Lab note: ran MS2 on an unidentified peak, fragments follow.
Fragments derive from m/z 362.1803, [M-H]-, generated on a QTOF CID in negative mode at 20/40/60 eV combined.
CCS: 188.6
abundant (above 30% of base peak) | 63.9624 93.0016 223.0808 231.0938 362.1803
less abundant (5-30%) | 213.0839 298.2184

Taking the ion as [M-H]-, the neutral mass is 362.1803 + 1.0073 = 363.1876 Da.
Q: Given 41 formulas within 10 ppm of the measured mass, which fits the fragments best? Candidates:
C17H30FNO4S -1.0 ppm, 100%
C20H29NO3S +2.1 ppm, 100%
C14H30N5O2PS +4.9 ppm, 100%
C17H33NO3S2 -7.2 ppm, 87%
Tie-break: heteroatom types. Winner C20H29NO3S (+2.1 ppm, RDBE 7); runner-up C17H30FNO4S needs more element kinds.
Going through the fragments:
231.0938 C10H17NO3S-, loss of C10H11
223.0808 C12H15O2S-, loss of C8H13NO
213.0839 C10H15NO2S-, loss of C10H13O
93.0016 C2H5O2S-, loss of C18H23NO
63.9624 O2S-, loss of C20H28NO
Output: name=2-[(2-cyclopropylphenyl)methanesulfonyl]-N-(2-methylcyclohexyl)propanamide; formula=C20H29NO3S; smiles=CC1CCCCC1NC(=O)C(C)S(=O)(=O)Cc1ccccc1C1CC1
